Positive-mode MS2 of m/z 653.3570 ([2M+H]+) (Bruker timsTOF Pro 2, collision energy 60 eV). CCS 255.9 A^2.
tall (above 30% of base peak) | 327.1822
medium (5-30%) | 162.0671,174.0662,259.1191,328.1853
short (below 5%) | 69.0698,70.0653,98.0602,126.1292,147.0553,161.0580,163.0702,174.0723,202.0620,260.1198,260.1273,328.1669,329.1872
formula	C18H22N4O2
fragments	327.1822 C18H23N4O2+; 259.1191 C13H15N4O2+; 174.0662 C9H8N3O+; 162.0671 C8H8N3O+; 126.1292 C8H16N+; 98.0602 C5H8NO+; 70.0653 C4H8N+; 69.0698 C5H9+
smiles	CC(C1CC1)N(C(=O)COc1cccc(-n2cncn2)c1)C1CC1
